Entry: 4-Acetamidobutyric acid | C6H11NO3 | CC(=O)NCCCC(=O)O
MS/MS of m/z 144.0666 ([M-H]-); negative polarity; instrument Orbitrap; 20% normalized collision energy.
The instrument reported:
(41.998 2.7) CNO-
(54.034 6.7) C3H4N-
(58.029 36.3) C2H4NO-
(84.045 5.9) C4H6NO-
(98.061 3.7) C5H8NO-
(100.076 80.5) C5H10NO-
(102.056 100.0) C4H8NO2-
(126.056 18.4) C6H8NO2-
(144.066 45.5) C6H10NO3-
